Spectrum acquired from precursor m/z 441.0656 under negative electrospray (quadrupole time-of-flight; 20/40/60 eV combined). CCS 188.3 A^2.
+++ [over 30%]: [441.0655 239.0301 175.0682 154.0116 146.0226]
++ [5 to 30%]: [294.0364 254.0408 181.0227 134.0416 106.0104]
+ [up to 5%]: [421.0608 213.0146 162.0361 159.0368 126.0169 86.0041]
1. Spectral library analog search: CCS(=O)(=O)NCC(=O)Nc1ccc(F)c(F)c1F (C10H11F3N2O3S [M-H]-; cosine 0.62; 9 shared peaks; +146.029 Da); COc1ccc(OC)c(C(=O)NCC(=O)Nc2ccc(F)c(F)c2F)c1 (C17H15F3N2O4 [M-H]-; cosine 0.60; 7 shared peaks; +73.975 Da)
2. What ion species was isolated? [M-H]-
3. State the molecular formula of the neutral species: C18H14F4N4O3S
4. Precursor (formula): C18H13F4N4O3S-
5. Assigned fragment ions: 254.0408 C10H9FN3O2S-; 175.0682 C10H8FN2-; 146.0226 C6H3F3N-
6. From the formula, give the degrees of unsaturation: 12
7. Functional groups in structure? amide, sulfonamide, benzene ring, pyrazole, aryl fluoride
8. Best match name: 2-[1-(4-fluorophenyl)-5-methyl-1H-pyrazole-4-sulfonamido]-N-(2,3,4-trifluorophenyl)acetamide
9. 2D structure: Cc1c(S(=O)(=O)NCC(=O)Nc2ccc(F)c(F)c2F)cnn1-c1ccc(F)cc1
